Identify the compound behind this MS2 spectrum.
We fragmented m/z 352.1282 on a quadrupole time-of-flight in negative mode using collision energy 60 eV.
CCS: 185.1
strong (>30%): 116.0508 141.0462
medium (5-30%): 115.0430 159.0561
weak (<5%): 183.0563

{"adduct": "[M-H]-", "neutral_mass": "353.1351", "formula": "C17H18F3N3O2", "rdbe": "9", "smiles": "CC(=O)N1CC(NC(=O)c2ccc3[nH]ccc3c2)CCC1C(F)(F)F"}
